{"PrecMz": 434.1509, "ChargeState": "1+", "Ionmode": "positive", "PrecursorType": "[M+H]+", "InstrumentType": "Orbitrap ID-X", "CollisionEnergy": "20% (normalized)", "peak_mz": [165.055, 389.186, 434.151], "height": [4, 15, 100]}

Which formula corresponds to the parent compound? C24H20FN3O4. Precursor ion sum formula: C24H21FN3O4+. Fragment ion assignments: 165.055 C9H9O3+. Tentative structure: COc1ccc(C(=O)Nc2ccc3nc(C)n(-c4ccc(F)cc4)c(=O)c3c2)c(OC)c1.
